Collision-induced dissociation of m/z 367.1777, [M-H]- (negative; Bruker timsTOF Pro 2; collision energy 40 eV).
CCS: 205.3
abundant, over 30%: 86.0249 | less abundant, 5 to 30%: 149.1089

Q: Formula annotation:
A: C20H24N4O3
Q: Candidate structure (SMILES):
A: Cc1c(C(=O)Nc2ccc(CN3CCOC3=O)cc2)cnn1C1CCCC1
